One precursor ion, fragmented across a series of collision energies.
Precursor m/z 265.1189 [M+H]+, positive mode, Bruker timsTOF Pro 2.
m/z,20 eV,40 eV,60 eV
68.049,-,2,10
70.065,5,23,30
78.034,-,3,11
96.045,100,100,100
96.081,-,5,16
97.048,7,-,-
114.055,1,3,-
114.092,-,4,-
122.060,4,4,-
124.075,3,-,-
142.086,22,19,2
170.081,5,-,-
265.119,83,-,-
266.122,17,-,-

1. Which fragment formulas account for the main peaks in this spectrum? 142.086 C7H12NO2+, 96.081 C6H10N+, 96.045 C5H6NO+, 78.034 C5H4N+, 70.065 C4H8N+
2. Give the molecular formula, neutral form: C13H16N2O4
3. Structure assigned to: (2R)-1-[2-(pyridin-3-yloxy)propanoyl]pyrrolidine-2-carboxylic acid
4. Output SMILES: CC(Oc1cccnc1)C(=O)N1CCCC1C(=O)O
